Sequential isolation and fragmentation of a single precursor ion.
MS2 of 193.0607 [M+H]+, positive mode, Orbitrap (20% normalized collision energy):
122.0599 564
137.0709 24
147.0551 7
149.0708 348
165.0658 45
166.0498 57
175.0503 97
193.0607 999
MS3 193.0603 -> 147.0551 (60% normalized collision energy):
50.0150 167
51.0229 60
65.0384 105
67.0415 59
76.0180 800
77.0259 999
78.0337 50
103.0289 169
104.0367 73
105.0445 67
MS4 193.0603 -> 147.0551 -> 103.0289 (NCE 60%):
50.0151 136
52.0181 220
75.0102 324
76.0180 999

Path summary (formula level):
C9H9N2O3+ -(CH2O2)-> C8H7N2O+ -(C2H4O)-> C6H3N2+
Formula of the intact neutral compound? C9H8N2O3
Translate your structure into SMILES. COc1ccc2c(C(=O)O)cnn2c1
